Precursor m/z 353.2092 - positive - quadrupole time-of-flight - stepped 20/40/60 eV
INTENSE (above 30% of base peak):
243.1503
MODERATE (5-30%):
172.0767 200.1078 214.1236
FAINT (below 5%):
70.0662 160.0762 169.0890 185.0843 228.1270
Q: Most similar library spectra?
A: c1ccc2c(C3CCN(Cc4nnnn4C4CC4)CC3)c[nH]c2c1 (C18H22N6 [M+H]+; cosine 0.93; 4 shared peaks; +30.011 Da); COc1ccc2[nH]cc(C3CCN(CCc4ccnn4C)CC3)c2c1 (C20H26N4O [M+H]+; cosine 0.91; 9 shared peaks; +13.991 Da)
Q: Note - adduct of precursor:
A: [M+H]+
Q: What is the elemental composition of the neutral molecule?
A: C19H24N6O
Q: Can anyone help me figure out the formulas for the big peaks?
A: 243.1503 C15H19N2O+, 214.1236 C14H16NO+, 200.1078 C13H14NO+, 172.0767 C11H10NO+, 169.0890 C12H11N+, 70.0662 C4H8N+
Q: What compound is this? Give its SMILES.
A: COc1ccc2[nH]cc(C3CCN(Cc4nnnn4C4CC4)CC3)c2c1
Q: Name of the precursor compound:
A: 3-{1-[(1-cyclopropyl-1H-1,2,3,4-tetrazol-5-yl)methyl]piperidin-4-yl}-5-methoxy-1H-indole
